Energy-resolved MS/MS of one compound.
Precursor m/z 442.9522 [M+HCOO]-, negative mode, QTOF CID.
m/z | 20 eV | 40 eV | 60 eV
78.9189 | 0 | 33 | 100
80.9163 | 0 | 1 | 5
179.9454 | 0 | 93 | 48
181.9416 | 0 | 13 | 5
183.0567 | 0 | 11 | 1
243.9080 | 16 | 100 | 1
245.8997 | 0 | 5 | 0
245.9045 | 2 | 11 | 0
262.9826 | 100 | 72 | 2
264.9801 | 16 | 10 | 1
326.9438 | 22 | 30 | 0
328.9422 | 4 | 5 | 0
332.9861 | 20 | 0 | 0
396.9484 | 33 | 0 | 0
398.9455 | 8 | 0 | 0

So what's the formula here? C12H10BrF3N2O3S. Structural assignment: N#Cc1cc(Br)cc(S(=O)(=O)N2CCC(O)(C(F)(F)F)C2)c1.
